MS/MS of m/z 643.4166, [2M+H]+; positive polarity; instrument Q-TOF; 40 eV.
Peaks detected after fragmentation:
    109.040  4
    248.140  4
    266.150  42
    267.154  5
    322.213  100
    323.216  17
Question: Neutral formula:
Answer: C17H27N3O3
Question: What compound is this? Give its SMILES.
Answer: C(=O)(O)CCC1CCCCN1C(=O)c1cc(C)n(C(C)(C)C)n1
